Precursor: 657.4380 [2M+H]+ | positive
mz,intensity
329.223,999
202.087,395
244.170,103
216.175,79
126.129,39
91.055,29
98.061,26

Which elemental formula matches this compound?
C20H28N2O2
Propose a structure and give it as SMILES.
CCC1CCC(C)N(C(=O)c2ccc(CN3CCCC3=O)cc2)C1
Instrument:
Bruker timsTOF Pro 2
Energy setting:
60 eV
Collision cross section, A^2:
255.5
